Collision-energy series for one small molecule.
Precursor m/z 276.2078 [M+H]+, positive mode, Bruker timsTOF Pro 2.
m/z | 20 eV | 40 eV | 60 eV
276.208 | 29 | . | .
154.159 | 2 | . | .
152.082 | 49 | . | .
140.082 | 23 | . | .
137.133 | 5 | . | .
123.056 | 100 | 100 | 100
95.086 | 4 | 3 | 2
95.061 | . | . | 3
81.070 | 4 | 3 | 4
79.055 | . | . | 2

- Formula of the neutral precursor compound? C16H25N3O
- 2D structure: Cc1[nH]nc(C(=O)N2CC3(CCCC3)C2C(C)C)c1C
